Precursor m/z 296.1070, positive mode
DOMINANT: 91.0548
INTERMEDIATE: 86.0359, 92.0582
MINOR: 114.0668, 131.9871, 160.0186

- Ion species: [M+H]+
- Exact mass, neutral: 295.0991
- Chemical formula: C13H17N3O3S
- Composition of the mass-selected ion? C13H18N3O3S+
- Going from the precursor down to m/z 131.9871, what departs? C11H16O
- List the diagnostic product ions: 91.0548 = benzyl/tropylium
- Connectivity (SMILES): CCn1c(O)nnc1S(=O)(=O)CCCc1ccccc1
- Instrument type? Bruker timsTOF Pro 2
- Collision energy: 40 eV
- Collision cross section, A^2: 161.6
